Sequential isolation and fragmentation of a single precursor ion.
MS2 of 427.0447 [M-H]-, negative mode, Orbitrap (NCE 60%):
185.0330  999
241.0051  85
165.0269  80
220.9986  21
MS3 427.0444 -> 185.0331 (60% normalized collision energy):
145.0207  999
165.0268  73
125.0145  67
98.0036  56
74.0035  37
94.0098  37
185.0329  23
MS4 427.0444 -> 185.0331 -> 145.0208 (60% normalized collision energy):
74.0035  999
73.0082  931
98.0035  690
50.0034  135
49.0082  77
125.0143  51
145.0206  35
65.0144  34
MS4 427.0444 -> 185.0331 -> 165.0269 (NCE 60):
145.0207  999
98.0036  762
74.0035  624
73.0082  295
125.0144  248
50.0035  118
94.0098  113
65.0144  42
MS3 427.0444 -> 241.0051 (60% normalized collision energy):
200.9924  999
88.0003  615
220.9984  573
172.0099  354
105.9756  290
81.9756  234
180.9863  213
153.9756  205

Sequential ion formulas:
C18H9F6N4S- -(C10H5F3N2S)-> C8H4F3N2- -(F2H2)-> C8H2FN2-
C18H9F6N4S- -(C10H5F3N2S)-> C8H4F3N2- -(FH)-> C8H3F2N2-
C18H9F6N4S- -(C8H5F3N2)-> C10H4F3N2S-
{"formula": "C18H10F6N4S", "smiles": "FC(F)(F)c1ccc(Nc2nc(-c3c(C(F)(F)F)nc4ccccn34)cs2)cc1", "name": "Antitumor Compound 1"}
